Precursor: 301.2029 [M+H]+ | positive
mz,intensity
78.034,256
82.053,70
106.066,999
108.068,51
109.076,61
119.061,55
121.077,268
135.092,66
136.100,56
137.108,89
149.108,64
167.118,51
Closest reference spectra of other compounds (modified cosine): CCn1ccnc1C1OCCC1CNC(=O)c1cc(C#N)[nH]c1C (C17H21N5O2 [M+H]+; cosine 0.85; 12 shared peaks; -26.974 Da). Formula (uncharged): C17H24N4O. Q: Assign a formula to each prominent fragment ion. 137.108 C8H13N2+; 121.077 C7H9N2+; 106.066 C7H8N+; 82.053 C4H6N2+; 78.034 C5H4N+. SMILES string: CCn1ccnc1C1OCCC1CNC(C)c1ccccn1. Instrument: Bruker timsTOF Pro 2. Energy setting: 60 eV. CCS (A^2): 170.3.
